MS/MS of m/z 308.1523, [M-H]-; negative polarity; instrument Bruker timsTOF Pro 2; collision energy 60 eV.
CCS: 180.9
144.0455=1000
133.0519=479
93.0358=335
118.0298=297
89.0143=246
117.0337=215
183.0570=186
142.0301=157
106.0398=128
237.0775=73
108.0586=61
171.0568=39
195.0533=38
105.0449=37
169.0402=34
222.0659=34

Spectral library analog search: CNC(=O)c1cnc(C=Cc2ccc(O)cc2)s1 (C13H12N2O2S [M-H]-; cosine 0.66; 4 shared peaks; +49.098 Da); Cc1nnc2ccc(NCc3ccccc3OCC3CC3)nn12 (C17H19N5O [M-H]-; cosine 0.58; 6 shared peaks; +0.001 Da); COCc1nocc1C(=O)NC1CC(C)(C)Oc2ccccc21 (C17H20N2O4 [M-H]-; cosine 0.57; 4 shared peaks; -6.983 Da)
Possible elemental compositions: C14H20FN5O2 (-1.7 ppm), C17H19N5O (+2.0 ppm), C13H27NO5S (-4.6 ppm); 22 CHNOPSFCl formulas within 10 ppm
Identify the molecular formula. C17H19N5O
Identify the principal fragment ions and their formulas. 144.0455 C9H6NO-; 133.0519 C6H5N4-; 117.0337 C8H5O-; 93.0358 C6H5O-
What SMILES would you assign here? CCOc1ccc(C2CC2Nc2ccc3nnc(C)n3n2)cc1
